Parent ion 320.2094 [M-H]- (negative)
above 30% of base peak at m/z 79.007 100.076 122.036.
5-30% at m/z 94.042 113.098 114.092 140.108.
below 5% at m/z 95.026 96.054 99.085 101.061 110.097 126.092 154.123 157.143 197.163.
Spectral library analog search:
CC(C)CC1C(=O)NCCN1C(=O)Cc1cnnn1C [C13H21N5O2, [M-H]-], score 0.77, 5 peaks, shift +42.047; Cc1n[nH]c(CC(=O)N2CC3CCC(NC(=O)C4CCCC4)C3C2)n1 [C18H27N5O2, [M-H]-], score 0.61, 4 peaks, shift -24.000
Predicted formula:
C16H27N5O2
Fragment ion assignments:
140.108 C8H14NO-; 126.092 C7H12NO-; 122.036 C5H4N3O-; 114.092 C6H12NO-; 113.098 C7H13O-; 110.097 C7H12N-; 100.076 C5H10NO-; 94.042 C4H4N3-
Annotation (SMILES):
CC1CN(C(=O)C(C)(C)C)CC(C)N1C(=O)Cc1cnnn1C
Identify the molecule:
1-{3,5-dimethyl-4-[2-(1-methyl-1H-1,2,3-triazol-5-yl)acetyl]piperazin-1-yl}-2,2-dimethylpropan-1-one
Which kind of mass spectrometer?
Bruker timsTOF Pro 2
Which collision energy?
60 eV
CCS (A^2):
185.8
